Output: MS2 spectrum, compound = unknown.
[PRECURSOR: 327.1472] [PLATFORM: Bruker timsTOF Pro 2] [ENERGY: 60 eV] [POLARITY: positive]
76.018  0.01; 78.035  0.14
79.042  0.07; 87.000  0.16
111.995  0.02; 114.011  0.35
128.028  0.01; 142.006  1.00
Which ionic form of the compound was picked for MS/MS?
[M+H]+
So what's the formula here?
C16H23ClN2O3
Please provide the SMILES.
COC1CCCC1C1COCCN1C(=O)c1cc(Cl)cn1C
